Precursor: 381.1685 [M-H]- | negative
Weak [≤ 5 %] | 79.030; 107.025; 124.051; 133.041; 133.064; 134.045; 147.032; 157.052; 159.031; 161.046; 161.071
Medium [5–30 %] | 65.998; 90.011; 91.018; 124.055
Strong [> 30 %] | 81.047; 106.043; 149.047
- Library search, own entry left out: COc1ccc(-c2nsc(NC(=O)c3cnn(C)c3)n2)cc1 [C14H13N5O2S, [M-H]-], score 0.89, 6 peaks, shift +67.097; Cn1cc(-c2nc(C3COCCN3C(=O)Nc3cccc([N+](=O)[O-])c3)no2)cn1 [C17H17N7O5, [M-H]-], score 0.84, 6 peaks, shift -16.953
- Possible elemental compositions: C19H22N6O3 (+1.1 ppm), C13H24F2N6O5 (-4.8 ppm), C9H20F6N10 (-4.9 ppm), C13H26F4N2O6 (+8.1 ppm), C24H30S2 (-8.2 ppm); 85 CHNOPSFCl formulas within 10 ppm
- Which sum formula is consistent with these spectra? C19H22N6O3
- In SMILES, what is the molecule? CCc1cccc(NC(=O)N2CCOCC2c2noc(-c3cnn(C)c3)n2)c1
- Which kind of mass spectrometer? Bruker timsTOF Pro 2
- Which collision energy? 60 eV
- Collision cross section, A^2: 201.4
